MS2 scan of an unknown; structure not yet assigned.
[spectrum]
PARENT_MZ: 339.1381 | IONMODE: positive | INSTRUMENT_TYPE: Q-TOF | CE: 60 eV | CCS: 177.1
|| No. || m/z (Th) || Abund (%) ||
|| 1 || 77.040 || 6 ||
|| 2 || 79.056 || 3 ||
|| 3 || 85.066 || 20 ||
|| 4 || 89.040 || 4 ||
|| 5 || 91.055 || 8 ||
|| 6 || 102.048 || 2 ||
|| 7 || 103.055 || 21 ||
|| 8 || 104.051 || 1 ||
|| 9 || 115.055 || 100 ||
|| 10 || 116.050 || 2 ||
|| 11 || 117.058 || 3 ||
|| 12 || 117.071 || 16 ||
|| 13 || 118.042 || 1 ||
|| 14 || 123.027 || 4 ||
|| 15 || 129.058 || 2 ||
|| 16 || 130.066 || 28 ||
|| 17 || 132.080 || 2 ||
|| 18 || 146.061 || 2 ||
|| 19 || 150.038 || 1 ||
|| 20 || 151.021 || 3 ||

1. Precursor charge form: [M+H]+
2. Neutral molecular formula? C16H22N2O4S
3. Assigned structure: CNS(=O)(=O)c1cccc2c1CCN(C(=O)C1OCCC1C)C2
